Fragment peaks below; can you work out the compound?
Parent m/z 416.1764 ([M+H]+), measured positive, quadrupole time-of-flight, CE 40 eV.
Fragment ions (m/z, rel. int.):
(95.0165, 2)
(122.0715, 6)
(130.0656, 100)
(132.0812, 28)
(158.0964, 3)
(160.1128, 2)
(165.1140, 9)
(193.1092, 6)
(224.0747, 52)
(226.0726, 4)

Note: [M+H]+ assumed; M = 416.1764 - 1.0073 = 415.1691 Da.
There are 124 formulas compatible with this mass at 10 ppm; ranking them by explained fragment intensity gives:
C20H23ClFN7 +0.9 ppm, 100%
C25H22FN3O2 -1.2 ppm, 100%
C18H19F2N9O +2.6 ppm, 100%
C20H25N5O3S +3.2 ppm, 100%
Both C20H25N5O3S and C20H23ClFN7 annotate the same product ions, yet the formula is C20H25N5O3S (+3.2 ppm, RDBE 11).
Main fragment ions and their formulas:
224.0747 C11H14NO2S+, loss of C9H12N4O
193.1092 C9H13N4O+, loss of C11H13NO2S
165.1140 C8H13N4+, loss of C12H13NO3S
132.0812 C9H10N+, loss of C11H16N4O3S
130.0656 C9H8N+, loss of C11H18N4O3S
122.0715 C6H8N3+, loss of C14H18N2O3S
Formula C20H25N5O3S - structure CCS(=O)(=O)N1Cc2ccccc2CC1C(=O)N1CCN(c2ncccn2)CC1.
